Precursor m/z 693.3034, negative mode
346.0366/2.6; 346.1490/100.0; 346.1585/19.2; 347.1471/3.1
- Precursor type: [2M-H]-
- MONOISOTOPIC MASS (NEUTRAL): 347.1558
- Neutral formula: C17H19F2N5O
- Assign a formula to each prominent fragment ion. 346.1490 C17H18F2N5O-
- MS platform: Bruker timsTOF Pro 2
- Collision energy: 20 eV
- CCS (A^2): 249.3
